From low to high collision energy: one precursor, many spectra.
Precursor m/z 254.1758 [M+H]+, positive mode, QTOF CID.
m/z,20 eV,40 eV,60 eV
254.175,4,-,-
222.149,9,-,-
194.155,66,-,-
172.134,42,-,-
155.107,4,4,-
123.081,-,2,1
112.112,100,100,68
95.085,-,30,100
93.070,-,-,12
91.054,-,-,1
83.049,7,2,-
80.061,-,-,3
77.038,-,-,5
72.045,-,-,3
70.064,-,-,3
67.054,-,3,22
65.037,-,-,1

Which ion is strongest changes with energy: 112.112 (C7H14N+) at the low end, 95.085 (C7H11+) at the high end.
- Annotated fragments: 194.155 C12H20NO+; 172.134 C9H18NO2+; 112.112 C7H14N+; 95.085 C7H11+; 93.070 C7H9+; 67.054 C5H7+
- Candidate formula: C14H23NO3
- What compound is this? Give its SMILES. COC(=O)C1(NC(=O)C2CCC2)CCC(C)CC1
